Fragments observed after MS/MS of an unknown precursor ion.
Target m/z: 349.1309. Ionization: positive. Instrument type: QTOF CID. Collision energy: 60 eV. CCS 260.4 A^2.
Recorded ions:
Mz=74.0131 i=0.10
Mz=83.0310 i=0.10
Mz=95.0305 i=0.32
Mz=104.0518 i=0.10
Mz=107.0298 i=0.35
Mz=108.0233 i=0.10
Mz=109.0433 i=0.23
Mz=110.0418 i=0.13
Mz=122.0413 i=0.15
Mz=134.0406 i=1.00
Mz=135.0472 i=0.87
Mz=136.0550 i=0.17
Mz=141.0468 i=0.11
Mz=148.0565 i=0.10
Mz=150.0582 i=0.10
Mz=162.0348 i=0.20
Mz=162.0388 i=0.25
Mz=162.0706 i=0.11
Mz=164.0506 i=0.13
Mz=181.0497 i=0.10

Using [M+H]+, the arithmetic 349.1309 - 1.0073 gives 348.1236 Da for M.
A 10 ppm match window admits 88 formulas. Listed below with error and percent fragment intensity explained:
C16H17FN4O4 +0.7 ppm, 100%
C14H19F3N4OS +1.3 ppm, 100%
C17H13FN8 -3.2 ppm, 96%
C10H18FN8O3P +3.7 ppm, 98%
Tied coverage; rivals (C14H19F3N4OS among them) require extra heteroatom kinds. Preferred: C16H17FN4O4, +0.7 ppm, RDBE 10.
Product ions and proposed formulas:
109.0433 C7H6F+, loss of C9H12N4O4; fluorobenzyl
95.0305 C6H4F+, loss of C10H14N4O4
Fragment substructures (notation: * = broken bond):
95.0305 *c1ccc(F)cc1
Final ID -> c1(C(=O)N(CC(=O)O)C2CCOCC2)cn(-c2ccc(F)cc2)nn1 | C16H17FN4O4
